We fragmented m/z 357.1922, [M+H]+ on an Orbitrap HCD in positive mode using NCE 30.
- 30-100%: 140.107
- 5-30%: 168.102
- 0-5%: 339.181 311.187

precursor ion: C19H25N4O3+
formula: C19H24N4O3
smiles: c1(NC(=O)C(C(C)C)N2CCCC2=O)cc(-c2ccccc2OC)[nH]n1
